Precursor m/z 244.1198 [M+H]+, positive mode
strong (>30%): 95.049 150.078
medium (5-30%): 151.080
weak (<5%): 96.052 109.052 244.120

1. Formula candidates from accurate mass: C12H13N5O (+2.1 ppm), C8H18FNO6 (+2.9 ppm), C6H15F2N5O3 (-7.3 ppm), C9H19F2NO2S (+8.5 ppm); 11 CHNOPSFCl formulas within 10 ppm
2. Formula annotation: C12H13N5O
3. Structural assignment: Cc1cc(NC(C)c2ccco2)n2ncnc2n1
4. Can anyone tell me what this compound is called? N-[1-(furan-2-yl)ethyl]-5-methyl-[1,2,4]triazolo[1,5-a]pyrimidin-7-amine
5. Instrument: Bruker timsTOF Pro 2
6. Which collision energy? 20 eV
7. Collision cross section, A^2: 153.5
